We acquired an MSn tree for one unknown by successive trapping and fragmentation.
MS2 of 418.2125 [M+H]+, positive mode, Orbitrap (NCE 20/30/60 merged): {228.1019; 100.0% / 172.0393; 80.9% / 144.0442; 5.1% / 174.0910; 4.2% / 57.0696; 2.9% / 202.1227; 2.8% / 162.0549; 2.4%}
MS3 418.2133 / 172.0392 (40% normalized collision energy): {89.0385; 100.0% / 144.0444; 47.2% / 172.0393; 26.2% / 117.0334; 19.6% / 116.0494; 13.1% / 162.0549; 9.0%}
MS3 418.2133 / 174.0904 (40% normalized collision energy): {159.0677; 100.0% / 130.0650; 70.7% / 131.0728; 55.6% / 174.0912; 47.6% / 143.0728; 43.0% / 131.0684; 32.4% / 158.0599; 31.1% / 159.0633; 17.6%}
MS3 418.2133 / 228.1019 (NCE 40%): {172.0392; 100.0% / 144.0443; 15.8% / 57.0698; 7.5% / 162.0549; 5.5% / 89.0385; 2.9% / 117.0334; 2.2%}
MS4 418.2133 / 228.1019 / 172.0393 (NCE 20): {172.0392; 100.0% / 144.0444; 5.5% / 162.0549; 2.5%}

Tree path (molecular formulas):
C25H28N3O3+, minus C15H22N2O gives C10H6NO2+
C25H28N3O3+, minus C14H16N2O2 gives C11H12NO+
C25H28N3O3+, minus C11H14N2O gives C14H14NO2+, minus C4H8 gives C10H6NO2+
1. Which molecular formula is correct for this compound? C25H27N3O3
2. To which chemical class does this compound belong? Organoheterocyclic compounds > Isoquinolines and derivatives > Isoquinolones and derivatives
3. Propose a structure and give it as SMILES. O(C)c1ccc2[nH]cc(CCNC(=O)c3cn(CC(C)C)c(=O)c4ccccc34)c2c1
